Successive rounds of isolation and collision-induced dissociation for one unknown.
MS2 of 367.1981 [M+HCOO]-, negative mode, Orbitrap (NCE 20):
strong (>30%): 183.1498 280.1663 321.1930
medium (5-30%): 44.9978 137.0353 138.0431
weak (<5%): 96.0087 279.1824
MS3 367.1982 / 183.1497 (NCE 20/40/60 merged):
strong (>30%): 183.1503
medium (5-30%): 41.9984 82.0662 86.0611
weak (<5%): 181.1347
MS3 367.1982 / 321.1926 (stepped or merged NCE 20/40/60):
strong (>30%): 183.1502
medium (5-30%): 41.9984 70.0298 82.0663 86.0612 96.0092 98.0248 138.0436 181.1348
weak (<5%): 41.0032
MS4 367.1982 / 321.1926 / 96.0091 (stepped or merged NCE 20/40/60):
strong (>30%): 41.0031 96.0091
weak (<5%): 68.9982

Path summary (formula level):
C17H27N4O5-, minus C7H8N2O4 gives C10H19N2O-
C17H27N4O5-, minus CH2O2 gives C16H25N4O3-
1. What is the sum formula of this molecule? C16H26N4O3
2. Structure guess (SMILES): Cc1noc(C)c1NC(=O)N1CCCC(CNC(=O)C(C)C)C1
